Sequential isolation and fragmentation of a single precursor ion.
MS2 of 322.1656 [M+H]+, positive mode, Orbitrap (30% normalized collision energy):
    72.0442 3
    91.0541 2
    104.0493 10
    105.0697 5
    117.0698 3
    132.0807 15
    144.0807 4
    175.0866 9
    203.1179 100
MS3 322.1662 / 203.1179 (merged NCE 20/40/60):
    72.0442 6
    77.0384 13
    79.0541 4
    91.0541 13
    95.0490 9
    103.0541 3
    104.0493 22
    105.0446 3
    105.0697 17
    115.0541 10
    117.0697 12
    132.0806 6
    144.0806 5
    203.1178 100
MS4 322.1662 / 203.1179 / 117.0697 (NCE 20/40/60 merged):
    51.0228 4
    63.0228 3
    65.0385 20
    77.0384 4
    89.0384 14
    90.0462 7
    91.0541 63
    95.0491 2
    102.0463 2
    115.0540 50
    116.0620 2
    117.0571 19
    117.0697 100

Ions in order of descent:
C18H20N5O+, minus C6H5N3 gives C12H15N2O+, minus C3H6N2O gives C9H9+
Molecular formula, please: C18H19N5O
SMILES: c12ccccc1n(CCC(=O)NN=C(CC)c1ccccc1)nn2
